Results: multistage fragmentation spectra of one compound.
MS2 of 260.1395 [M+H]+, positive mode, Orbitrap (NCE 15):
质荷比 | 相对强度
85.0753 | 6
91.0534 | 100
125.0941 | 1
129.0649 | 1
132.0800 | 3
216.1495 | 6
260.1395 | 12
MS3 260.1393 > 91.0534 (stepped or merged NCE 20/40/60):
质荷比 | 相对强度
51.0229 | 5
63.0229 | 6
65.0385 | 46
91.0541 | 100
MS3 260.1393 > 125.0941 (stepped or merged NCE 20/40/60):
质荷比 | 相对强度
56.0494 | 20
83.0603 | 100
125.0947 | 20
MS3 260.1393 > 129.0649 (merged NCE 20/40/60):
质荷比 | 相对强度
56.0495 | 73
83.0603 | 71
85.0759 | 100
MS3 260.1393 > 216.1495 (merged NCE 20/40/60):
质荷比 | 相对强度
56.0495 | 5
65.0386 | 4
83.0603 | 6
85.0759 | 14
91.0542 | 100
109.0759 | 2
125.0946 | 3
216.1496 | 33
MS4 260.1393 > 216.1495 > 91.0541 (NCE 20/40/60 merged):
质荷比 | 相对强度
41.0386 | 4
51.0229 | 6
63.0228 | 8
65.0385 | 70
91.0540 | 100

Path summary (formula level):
C14H18N3O2+ -(C7H11N3O2)-> C7H7+
C14H18N3O2+ -(C8H7O2)-> C6H11N3+
C14H18N3O2+ -(C9H9N)-> C5H9N2O2+
C14H18N3O2+ -(CO2)-> C13H18N3+ -(C6H11N3)-> C7H7+
Formula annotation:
C14H17N3O2
Please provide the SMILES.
N#CCC1CNCCN1C(=O)OCc1ccccc1
